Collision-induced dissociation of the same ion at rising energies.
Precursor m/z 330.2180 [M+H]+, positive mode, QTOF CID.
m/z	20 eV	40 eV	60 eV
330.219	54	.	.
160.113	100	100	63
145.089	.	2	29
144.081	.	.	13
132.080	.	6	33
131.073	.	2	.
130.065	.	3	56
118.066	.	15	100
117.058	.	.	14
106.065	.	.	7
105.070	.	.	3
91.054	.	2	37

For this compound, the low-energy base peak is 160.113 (C11H14N+) and the high-energy base peak is 118.066 (C8H8N+).
Key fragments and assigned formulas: 160.113 C11H14N+; 145.089 C10H11N+; 144.081 C10H10N+; 132.080 C9H10N+; 130.065 C9H8N+; 118.066 C8H8N+; 117.058 C8H7N+; 91.054 C7H7+. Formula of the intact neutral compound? C19H27N3O2. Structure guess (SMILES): CC1CCc2ccccc2N1CCC(=O)NC1CCC(=O)N(C)C1.
